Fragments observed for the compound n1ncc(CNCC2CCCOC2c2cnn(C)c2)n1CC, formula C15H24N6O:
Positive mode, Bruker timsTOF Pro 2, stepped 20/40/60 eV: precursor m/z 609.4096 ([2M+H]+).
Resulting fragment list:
TALL, > 30 %: 139.099 [C6H11N4+], 167.119 [C9H15N2O+], 305.209 [C15H25N6O+] | MEDIUM, 5–30 %: 277.203 | SHORT, ≤ 5 %: 95.061 [C5H7N2+]
